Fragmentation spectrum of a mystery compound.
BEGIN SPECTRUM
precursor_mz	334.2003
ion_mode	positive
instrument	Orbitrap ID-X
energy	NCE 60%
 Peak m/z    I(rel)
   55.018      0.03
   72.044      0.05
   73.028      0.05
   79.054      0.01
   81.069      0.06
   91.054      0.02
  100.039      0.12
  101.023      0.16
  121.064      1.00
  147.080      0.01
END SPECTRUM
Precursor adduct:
[M+H]+
MolecularFormula:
C19H27NO4
SMILES:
CCOC(=O)CCC(=O)NCC1(c2ccc(OC)cc2)CCCC1
